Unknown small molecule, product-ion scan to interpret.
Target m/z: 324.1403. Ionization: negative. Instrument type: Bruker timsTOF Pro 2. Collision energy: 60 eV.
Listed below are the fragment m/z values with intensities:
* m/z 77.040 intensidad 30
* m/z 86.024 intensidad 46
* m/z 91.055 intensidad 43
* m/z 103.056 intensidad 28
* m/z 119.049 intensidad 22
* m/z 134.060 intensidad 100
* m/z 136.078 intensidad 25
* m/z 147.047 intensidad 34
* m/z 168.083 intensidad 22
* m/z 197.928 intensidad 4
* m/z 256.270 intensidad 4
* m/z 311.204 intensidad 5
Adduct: [M-H]-
Neutral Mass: 325.1489
Precursor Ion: C17H20F2NO3-
Fragments: 168.083 C9H11FNO-; 134.060 C8H8NO-; 119.049 C8H7O-; 103.056 C8H7-; 91.055 C7H7-; 86.024 C3H4NO2-
Formula: C17H21F2NO3
Rdbe: 7
Groups: carboxylic acid, amide, benzene ring
Smiles: CN(C(=O)C1CCC(F)(F)CC1)C(Cc1ccccc1)C(=O)O
